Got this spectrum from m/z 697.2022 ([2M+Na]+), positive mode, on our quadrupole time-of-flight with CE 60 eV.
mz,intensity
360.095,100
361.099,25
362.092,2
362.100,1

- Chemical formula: C18H15N3O4
